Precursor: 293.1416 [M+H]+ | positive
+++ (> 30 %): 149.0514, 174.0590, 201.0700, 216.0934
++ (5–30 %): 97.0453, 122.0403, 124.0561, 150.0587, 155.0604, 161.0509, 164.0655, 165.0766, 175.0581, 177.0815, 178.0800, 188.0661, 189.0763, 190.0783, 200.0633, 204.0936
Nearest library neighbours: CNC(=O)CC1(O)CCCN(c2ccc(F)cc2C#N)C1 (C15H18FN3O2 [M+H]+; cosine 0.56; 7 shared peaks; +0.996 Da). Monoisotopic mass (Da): 292.1336. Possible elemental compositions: C13H24O5S (-0.4 ppm), C11H18F2N4O3 (-1.3 ppm), C14H17FN4O2 (+2.6 ppm), C9H18ClFN8 (+5.6 ppm), C9H15F3N8 (-9.8 ppm); 23 CHNOPSFCl formulas within 10 ppm. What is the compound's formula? C14H17FN4O2. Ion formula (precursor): C14H18FN4O2+. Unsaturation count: 8. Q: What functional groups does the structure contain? amide, methoxy, benzene ring, pyrrolidine, imidazole, aryl fluoride. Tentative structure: COC1CC(C(N)=O)N(c2nc3c(F)cccc3n2C)C1. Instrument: Bruker timsTOF Pro 2. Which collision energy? 60 eV. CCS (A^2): 163.3.
